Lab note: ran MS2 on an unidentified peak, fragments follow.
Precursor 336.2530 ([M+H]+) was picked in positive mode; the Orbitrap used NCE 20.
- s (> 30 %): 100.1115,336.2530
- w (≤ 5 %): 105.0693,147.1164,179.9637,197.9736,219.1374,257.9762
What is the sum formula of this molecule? C20H33NO3
SMILES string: CCN(CC)CCOCCOC(=O)C(CC)(CC)c1ccccc1
Q: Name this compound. Oxeladin
